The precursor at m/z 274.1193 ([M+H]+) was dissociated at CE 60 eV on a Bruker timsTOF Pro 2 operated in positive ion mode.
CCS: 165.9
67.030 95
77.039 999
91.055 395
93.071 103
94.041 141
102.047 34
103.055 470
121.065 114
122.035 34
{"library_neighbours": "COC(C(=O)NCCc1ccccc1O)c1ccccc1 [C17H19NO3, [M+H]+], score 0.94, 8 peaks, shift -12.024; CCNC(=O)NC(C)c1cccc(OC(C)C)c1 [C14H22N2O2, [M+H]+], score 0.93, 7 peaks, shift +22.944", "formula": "C14H15N3O3", "groups": "ester; phenol; methoxy; benzene ring", "name": "methyl 6-{[(1S)-1-(3-hydroxyphenyl)ethyl]amino}pyridazine-3-carboxylate", "smiles": "COC(=O)c1ccc(NC(C)c2cccc(O)c2)nn1"}
